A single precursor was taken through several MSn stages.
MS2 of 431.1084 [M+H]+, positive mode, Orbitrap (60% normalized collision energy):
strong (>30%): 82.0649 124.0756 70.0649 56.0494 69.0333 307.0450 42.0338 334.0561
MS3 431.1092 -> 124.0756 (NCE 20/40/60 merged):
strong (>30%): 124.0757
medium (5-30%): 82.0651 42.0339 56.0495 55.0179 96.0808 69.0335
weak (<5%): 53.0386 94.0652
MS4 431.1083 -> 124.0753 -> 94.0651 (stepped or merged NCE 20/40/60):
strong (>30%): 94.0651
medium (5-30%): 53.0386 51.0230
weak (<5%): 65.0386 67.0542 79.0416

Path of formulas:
C21H18ClF2N4O2+ -(C14H8ClF2N3O)-> C7H10NO+ -(CH2O)-> C6H8N+
{"formula": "C21H17ClF2N4O2", "smiles": "C1CN(C(=O)C=C)CCN1c1ncnc2c(F)c(-c3c(O)cccc3F)c(Cl)cc12"}
